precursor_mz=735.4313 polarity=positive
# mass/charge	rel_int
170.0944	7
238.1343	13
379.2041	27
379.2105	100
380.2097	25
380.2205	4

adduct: [2M+Na]+
formula: C20H28N4O2
fragments: 379.2105 C20H28N4NaO2+; 238.1343 C15H16N3+
smiles: CCNC(=O)CCCC(=O)N1CCCC(c2nc3ccc(C)cc3[nH]2)C1
instrument: Bruker timsTOF Pro 2
collision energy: 60 eV
ccs: 268.9
